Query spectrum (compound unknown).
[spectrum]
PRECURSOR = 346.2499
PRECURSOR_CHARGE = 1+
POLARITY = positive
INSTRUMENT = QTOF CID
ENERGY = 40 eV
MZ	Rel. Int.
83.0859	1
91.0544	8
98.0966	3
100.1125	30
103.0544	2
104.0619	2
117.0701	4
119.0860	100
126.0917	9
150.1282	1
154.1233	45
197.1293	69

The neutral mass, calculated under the [M+H]+ assumption, is 346.2499 - 1.0073 = 345.2426 Da.
Against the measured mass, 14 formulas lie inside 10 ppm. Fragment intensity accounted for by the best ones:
C13H31N9S +0.9 ppm, 78%
C20H31N3O2 +2.9 ppm, 99%
C13H28FN9O +7.4 ppm, 73%
The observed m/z 154.1233 matches C9H16NO+, which is contained in C20H31N3O2 and absent from C13H31N9S.
C20H31N3O2 (+2.9 ppm, RDBE 7) gives the best fit to the product ions.
Sub-formulas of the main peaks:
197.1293 C10H17N2O2+, loss of C10H15N
154.1233 C9H16NO+, loss of C11H16N2O
126.0917 C7H12NO+, loss of C13H20N2O
119.0860 C9H11+, loss of C11H21N3O2
100.1125 C6H14N+, loss of C14H18N2O2
Here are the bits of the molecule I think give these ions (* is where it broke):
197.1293 *C(=O)NCCC(=O)N1CCCCCC1
154.1233 *CCC(=O)N1CCCCCC1
126.0917 *C(=O)N1CCCCCC1
119.0860 *Cc1ccc(CC)cc1
Hence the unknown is N(CCC(=O)N1CCCCCC1)C(=O)N(C)Cc1ccc(CC)cc1, corresponding to C20H31N3O2.
